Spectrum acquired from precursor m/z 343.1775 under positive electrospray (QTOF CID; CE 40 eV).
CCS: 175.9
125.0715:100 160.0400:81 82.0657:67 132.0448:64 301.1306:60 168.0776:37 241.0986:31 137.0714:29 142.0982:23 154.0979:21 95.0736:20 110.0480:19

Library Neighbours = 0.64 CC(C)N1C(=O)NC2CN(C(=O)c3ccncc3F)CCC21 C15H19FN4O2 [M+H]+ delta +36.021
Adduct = [M+H]+
Neutral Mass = 342.1692
Formula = C18H22N4O3
Precursor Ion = C18H23N4O3+
Fragments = 301.1306 C15H17N4O3+; 160.0400 C9H6NO2+; 132.0448 C8H6NO+; 125.0715 C6H9N2O+; 82.0657 C5H8N+
Rdbe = 10
Smiles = CC(C)N1C(=O)NC2CN(C(=O)COc3ccccc3C#N)CCC21
